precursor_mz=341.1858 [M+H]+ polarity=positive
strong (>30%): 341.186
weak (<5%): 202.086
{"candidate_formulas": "C20H24N2O3 (-0.5 ppm), C10H22F2N8O3 (+0.7 ppm), C11H26FN6O3P (-0.8 ppm), C13H21FN8O2 (+4.0 ppm); 19 CHNOPSFCl formulas within 5 ppm", "formula": "C20H24N2O3", "smiles": "COc1ccc2nc(C)c(C(=O)N3CCOCC4(CCC4)C3)cc2c1", "instrument": "Orbitrap ID-X", "collision_energy": "NCE 20%"}
